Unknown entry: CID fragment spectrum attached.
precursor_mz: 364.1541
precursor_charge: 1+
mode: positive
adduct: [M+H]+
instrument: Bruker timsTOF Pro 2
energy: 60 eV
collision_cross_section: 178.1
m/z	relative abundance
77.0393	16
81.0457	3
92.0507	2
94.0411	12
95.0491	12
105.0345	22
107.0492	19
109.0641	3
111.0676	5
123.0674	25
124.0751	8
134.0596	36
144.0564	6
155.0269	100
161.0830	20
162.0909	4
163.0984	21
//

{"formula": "C17H22ClN5O2", "name": "rac-4-[(3S,4R)-3-{[(3-chloro-4-methoxyphenyl)methyl]amino}-4-methoxypyrrolidin-1-yl]pyrimidin-2-amine", "smiles": "COc1ccc(CNC2CN(c3ccnc(N)n3)CC2OC)cc1Cl"}
